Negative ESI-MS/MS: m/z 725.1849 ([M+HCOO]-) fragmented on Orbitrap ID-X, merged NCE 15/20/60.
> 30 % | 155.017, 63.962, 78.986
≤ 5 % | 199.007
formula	C34H36N2O9S2
precursor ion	C35H37N2O11S2-
groups	ester; methoxy; aniline nitrogen; sulfonamide; benzene ring
smiles	COC(=O)CN(c1ccc(CN(c2ccc(OCc3ccc(C)cc3)c(C(=O)OC)c2)S(=O)(=O)Cc2ccccc2)cc1)S(C)(=O)=O
name	PTP1B-IN-2
